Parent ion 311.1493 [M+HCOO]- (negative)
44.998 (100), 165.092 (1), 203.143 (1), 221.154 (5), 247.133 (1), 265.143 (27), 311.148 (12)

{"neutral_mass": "266.1518", "formula": "C15H22O4", "precursor_ion": "C16H23O6-", "fragments": "265.143 C15H21O4-, 221.154 C14H21O2-, 44.998 CHO2-", "rdbe": "5", "name": "5,9-dihydroxy-5,7,7-trimethyl-4,5a,6,8,8a,9-hexahydro-1H-azuleno[5,6-c]furan-3-one", "smiles": "CC1(C)CC2C(O)C3=C(CC(C)(O)C2C1)C(=O)OC3", "main_genus": "Lactarius", "instrument": "Orbitrap ID-X", "collision_energy": "merged NCE 15/20/60"}
